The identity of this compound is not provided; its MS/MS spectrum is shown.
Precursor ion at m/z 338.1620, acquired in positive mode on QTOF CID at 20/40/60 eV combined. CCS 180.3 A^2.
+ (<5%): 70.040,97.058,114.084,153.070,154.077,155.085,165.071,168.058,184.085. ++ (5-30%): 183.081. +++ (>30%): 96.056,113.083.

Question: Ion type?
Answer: [M+H]+
Question: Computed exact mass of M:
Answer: 337.1539
Question: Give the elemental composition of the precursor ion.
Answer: C18H20N5O2+
Question: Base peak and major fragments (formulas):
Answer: 183.081 C13H11O+; 113.083 C4H9N4+; 96.056 C4H6N3+
Question: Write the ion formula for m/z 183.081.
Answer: C13H11O+
Question: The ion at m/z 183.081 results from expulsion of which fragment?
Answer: C5H9N5O
Question: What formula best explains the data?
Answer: C18H19N5O2
Question: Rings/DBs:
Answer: 12
Question: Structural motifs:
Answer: urea; benzene ring
Question: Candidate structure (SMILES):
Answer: CC(NC(=O)NCc1cccc(Oc2ccccc2)c1)c1nc[nH]n1
